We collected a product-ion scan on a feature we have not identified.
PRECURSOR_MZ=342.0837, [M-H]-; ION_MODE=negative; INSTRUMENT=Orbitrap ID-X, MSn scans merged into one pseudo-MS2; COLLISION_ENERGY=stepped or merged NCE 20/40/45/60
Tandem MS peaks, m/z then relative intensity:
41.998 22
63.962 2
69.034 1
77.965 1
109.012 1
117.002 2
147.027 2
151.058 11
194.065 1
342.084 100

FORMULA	C15H21NO4S2
SMILES	CC1CCc2sc(C(=O)NS(=O)(=O)CC3CCCO3)cc2C1
